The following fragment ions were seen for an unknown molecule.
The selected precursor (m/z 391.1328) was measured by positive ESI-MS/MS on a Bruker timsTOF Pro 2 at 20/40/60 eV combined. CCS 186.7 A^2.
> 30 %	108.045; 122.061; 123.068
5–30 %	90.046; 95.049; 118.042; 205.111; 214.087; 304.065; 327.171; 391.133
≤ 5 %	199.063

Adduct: [M+H]+
Formula: C19H22N2O5S
Smiles: COc1ccc(NS(=O)(=O)c2cc(C(=O)N3CCOCC3)ccc2C)cc1
